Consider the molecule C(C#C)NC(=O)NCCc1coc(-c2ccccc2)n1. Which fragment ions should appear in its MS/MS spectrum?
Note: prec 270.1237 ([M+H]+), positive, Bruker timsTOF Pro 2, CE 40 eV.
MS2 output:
77.039;107 = C6H5+
91.055;118
103.055;138
104.050;1000
105.034;621
115.055;201
117.071;740
130.066;83 = C9H8N+
144.081;704 = C10H10N+
160.076;567 = C10H10NO+
172.077;176 = C11H10NO+
215.082;223 = C12H11N2O2+
CCS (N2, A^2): 160.3
